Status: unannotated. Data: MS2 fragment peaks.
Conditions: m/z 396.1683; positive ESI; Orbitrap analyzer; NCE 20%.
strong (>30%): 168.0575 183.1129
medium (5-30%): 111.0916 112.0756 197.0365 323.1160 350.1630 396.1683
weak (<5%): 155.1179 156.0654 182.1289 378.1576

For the [M+H]+ case the neutral comes to 396.1683 - 1.0073 = 395.1610 Da.
Accurate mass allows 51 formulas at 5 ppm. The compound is C19H26ClN3O4 (-0.4 ppm, 8 rings plus double bonds).
Annotated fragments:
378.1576 C19H25ClN3O3+, loss of water (H2O)
350.1630 C18H25ClN3O2+, loss of formic acid (or H2O + CO) (CH2O2)
323.1160 C16H20ClN2O3+, loss of C3H7NO
197.0365 C10H10ClO2+, loss of C9H17N3O2
183.1129 C9H15N2O2+, loss of C10H12ClNO2
182.1289 C9H16N3O+, loss of C10H11ClO3
168.0575 C9H11ClN+, loss of C10H16N2O4
112.0756 C6H10NO+, loss of C13H17ClN2O3
111.0916 C6H11N2+, loss of C13H16ClNO4
Explained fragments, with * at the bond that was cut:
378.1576 *C(=O)C(CC)(NC(=O)C1CCN(C(=O)N(C)C)CC1)c1ccc(Cl)cc1
350.1630 *C(CC)(NC(=O)C1CCN(C(=O)N(C)C)CC1)c1ccc(Cl)cc1
323.1160 *N1CCC(C(=O)NC(CC)(C(=O)O)c2ccc(Cl)cc2)CC1
197.0365 *C(CC)(C(=O)O)c1ccc(Cl)cc1
Result: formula C19H26ClN3O4, SMILES CCC(NC(=O)C1CCN(C(=O)N(C)C)CC1)(C(=O)O)c1ccc(Cl)cc1
